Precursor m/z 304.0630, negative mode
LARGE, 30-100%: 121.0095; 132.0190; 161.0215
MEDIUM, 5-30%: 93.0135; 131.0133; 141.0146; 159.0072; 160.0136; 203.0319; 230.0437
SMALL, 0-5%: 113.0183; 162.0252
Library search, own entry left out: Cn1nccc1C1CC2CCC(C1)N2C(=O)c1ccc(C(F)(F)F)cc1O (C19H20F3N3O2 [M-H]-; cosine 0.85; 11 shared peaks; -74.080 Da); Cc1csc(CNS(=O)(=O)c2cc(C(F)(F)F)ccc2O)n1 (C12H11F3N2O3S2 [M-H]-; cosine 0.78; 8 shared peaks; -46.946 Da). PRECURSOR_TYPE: [M-H]-. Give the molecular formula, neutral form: C13H14F3NO2S. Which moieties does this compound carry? amide; phenol; thioether; benzene ring; trifluoromethyl. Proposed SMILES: O=C(c1cccc(C(F)(F)F)c1O)N1CCCSCC1. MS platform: Bruker timsTOF Pro 2. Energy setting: 60 eV. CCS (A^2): 169.6.
